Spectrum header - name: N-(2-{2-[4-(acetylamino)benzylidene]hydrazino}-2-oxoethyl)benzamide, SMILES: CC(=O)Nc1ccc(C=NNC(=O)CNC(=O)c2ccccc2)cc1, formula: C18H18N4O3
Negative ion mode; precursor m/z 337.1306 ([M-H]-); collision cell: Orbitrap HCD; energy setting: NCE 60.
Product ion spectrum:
Abundant (30-100%): 41.9980, 106.0656, 116.0499, 159.0555 | Less abundant (5-30%): 117.0454, 160.0396, 174.0666, 176.0819
